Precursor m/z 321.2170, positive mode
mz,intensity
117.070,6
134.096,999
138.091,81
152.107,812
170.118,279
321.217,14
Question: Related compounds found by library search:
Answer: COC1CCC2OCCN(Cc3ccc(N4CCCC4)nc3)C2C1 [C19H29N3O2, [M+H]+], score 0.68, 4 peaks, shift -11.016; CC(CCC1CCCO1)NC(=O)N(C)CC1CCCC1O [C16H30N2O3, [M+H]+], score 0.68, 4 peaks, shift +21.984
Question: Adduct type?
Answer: [M+H]+
Question: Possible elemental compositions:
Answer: C18H28N2O3 (-0.8 ppm), C11H28N8OS (-3.0 ppm), C15H29FN2O4 (-4.4 ppm); 8 CHNOPSFCl formulas within 5 ppm
Question: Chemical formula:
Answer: C18H28N2O3
Question: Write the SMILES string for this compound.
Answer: COC(C1CCCN1)C(C)C(=O)NC(C)C(O)c1ccccc1
Question: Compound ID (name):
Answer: Dap-NE
Question: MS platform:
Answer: Orbitrap ID-X
Question: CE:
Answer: NCE 20%
